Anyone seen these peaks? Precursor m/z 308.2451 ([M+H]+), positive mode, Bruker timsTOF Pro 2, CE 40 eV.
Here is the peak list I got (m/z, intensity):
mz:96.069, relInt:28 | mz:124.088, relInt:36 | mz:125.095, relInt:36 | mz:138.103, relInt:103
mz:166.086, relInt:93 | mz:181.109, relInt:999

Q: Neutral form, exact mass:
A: 307.2372
Q: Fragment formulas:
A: 181.109 C8H13N4O+, 166.086 C7H10N4O+, 138.103 C7H12N3+, 125.095 C8H13O+, 124.088 C6H10N3+
Q: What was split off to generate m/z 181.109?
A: C8H17N
Q: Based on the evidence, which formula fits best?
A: C16H29N5O
Q: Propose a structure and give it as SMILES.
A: CN(C)c1ncc(CNC(=O)N(C)C2CCCCCC2)n1C
